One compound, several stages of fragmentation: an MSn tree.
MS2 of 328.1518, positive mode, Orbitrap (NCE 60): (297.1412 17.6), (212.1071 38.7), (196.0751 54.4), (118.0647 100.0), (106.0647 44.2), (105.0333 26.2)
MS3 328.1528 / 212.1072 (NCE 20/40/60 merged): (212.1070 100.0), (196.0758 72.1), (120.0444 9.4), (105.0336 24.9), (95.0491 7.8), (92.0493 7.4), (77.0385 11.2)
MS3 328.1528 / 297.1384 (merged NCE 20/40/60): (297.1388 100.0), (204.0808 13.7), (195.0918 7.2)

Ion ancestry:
C17H23NNaO4+, minus C3H9NaO3 gives C14H14NO+
How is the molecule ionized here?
[M+Na]+
Determine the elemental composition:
C17H23NO4
SMILES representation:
COC(=O)C(NC(=O)OCc1ccccc1)C1CCCCC1
